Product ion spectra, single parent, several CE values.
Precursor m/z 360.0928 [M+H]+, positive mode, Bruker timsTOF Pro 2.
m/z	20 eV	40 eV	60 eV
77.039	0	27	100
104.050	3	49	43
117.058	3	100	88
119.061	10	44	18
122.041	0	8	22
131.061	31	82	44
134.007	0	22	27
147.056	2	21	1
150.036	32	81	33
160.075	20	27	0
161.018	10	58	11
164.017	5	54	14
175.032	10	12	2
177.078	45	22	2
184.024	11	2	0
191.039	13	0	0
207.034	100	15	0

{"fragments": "184.024 C8H7FNOS+; 150.036 C8H5FNO+; 122.041 C7H5FN+; 104.050 C7H6N+; 77.039 C6H5+", "formula": "C16H14FN5O2S", "smiles": "O=C(CS(=O)Cc1nnnn1-c1ccccc1)Nc1cccc(F)c1"}
